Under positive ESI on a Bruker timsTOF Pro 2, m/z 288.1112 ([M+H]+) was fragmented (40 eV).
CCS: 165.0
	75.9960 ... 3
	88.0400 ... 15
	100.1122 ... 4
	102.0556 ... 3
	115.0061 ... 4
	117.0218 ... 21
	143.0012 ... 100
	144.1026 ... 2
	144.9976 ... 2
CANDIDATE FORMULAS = C12H18ClN3O3 (+0.9 ppm), C11H10FN9 (-1.4 ppm), C11H18N3O4P (+1.5 ppm), C10H14F5N3O (-6.2 ppm), C11H15F2N5S (+8.0 ppm); 29 CHNOPSFCl formulas within 10 ppm
FORMULA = C12H18ClN3O3
SMILES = CC(C)CC(C(=O)O)N(C)C(=O)c1c(Cl)cnn1C
